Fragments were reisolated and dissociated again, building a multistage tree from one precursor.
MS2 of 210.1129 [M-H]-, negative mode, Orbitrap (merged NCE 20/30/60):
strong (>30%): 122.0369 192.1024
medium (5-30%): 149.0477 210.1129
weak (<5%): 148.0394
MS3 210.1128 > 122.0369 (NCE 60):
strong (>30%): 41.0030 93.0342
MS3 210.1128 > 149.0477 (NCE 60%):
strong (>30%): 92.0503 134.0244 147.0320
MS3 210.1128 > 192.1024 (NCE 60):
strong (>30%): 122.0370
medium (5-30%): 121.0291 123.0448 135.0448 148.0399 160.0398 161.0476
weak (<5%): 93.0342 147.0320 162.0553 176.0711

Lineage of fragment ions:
C11H16NO3- -(C4H10NO)-> C7H6O2-
C11H16NO3- -(C3H9O)-> C8H7NO2-
C11H16NO3- -(H2O)-> C11H14NO2-
Formula: C11H17NO3
Name: Isoproterenol
Smiles: CC(C)NCC(O)c1ccc(O)c(O)c1
